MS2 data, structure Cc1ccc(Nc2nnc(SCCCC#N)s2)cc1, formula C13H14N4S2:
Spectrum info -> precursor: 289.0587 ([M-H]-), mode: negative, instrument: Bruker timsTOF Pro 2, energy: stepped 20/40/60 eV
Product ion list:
> 130.054	11
> 131.062	100
> 221.009	10 (C9H7N3S2-)
